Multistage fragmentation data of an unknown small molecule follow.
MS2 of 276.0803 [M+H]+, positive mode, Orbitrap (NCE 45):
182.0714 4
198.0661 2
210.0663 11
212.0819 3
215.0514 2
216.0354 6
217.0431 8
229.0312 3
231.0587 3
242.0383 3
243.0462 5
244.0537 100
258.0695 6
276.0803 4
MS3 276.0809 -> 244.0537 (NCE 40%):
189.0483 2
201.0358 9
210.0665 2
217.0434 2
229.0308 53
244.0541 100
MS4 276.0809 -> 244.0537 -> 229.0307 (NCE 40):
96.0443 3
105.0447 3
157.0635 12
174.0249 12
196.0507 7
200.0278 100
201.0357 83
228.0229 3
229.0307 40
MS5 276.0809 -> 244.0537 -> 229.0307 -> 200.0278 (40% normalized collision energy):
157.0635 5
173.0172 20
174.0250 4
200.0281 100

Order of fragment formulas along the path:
C13H14N3O2S+ -(CH4O)-> C12H10N3OS+ -(CH3)-> C11H7N3OS+ -(CHO)-> C10H6N3S+
formula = C13H13N3O2S
smiles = c1(C=NO)nc(-c2ccccn2)cc(OC)c1SC
name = Collismycin A
